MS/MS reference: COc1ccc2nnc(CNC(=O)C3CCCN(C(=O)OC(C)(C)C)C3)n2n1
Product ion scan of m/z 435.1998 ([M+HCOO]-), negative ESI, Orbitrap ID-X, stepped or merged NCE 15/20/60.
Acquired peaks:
44.9976; 100,
158.9909; 11,
174.0018; 10,
256.0790; 2,
375.1763; 3,
389.1931; 4,
390.1271; 23
